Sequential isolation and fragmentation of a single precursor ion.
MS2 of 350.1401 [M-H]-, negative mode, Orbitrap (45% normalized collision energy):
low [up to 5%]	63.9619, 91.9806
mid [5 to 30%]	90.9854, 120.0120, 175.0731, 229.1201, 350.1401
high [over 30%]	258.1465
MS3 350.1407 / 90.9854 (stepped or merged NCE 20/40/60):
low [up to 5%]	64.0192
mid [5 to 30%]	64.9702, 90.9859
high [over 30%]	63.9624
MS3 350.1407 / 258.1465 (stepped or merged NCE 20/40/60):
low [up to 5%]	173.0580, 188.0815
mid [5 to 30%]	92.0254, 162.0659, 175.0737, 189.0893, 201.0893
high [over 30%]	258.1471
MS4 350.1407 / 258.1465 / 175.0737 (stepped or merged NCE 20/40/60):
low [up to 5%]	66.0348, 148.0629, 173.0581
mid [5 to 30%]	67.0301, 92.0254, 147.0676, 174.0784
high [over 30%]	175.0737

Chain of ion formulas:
C14H20N7O2S-, minus C12H17N7 gives C2H3O2S-
C14H20N7O2S-, minus C2H4O2S gives C12H16N7-, minus C5H9N gives C7H7N6-
Formula	C14H21N7O2S
Smiles	Cn1c(-c2ccn[nH]2)nnc1N1CCC(N2CCCS2(=O)=O)CC1
